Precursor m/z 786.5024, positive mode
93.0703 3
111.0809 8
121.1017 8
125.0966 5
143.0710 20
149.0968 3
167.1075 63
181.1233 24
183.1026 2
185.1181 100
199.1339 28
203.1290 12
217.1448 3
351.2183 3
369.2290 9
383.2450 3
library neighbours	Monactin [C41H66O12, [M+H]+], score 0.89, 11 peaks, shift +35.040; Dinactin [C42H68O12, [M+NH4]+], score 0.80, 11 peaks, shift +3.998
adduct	[M+NH4]+
formula	C41H68O13
fragments	199.1339 C11H19O3+; 185.1181 C10H17O3+; 181.1233 C11H17O2+; 167.1075 C10H15O2+; 143.0710 C7H11O3+
smiles	O1C(CC(C)OC(=O)C(C)C2CCC(CC(C)OC(=O)C(C)C3CCC(CC(O)CC)O3)O2)CCC1C(C)C(=O)OC(C)CC1CCC(C(C)C(=O)O)O1
instrument	Orbitrap ID-X
collision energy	30% (normalized)
